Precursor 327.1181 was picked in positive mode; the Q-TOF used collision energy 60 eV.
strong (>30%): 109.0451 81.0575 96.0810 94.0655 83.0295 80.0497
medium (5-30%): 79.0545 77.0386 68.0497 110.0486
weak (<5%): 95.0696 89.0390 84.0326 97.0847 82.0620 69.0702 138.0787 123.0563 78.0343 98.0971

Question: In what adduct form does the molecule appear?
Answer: [M+H]+
Question: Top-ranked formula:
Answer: C15H19FN2O3S
Question: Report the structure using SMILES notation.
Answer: Cc1cc(S(=O)(=O)NCc2ncc(C(C)(C)C)o2)ccc1F
Question: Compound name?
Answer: N-[(5-tert-butyl-1,3-oxazol-2-yl)methyl]-4-fluoro-3-methylbenzene-1-sulfonamide
